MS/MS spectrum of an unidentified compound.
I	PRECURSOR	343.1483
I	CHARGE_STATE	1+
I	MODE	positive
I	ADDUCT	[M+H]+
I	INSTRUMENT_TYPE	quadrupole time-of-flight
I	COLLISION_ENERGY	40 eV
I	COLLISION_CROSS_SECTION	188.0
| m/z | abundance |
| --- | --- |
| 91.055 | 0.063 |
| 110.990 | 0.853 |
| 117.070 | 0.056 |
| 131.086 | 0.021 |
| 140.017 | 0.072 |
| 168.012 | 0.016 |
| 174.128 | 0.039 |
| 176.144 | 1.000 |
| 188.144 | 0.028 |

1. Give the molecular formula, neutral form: C19H22N2O2S
2. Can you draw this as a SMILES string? O=C(NCC(=O)N1CCC(Cc2ccccc2)CC1)c1cccs1
